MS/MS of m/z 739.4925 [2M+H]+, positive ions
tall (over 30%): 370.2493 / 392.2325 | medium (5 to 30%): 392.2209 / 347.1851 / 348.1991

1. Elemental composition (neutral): C22H31N3O2
2. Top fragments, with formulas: 370.2493 C22H32N3O2+
3. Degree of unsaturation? 9
4. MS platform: Bruker timsTOF Pro 2
5. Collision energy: 20 eV
6. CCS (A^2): 273.0
